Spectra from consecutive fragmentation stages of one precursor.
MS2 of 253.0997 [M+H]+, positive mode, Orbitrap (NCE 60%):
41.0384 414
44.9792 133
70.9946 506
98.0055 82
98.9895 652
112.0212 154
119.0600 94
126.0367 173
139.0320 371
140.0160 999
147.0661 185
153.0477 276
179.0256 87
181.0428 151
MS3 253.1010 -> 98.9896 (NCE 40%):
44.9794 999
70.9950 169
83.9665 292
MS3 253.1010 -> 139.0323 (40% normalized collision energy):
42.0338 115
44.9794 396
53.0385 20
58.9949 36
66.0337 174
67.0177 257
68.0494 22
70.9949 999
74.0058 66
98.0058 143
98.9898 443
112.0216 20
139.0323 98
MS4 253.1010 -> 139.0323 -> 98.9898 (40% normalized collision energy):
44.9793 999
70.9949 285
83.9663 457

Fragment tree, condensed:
C12H17N2O2S+ -(C6H10O2)-> C6H7N2S+
FORMULA: C12H16N2O2S
SMILES: Cc1nsc(C)c1C(=O)N(C1CC1)C1COC1
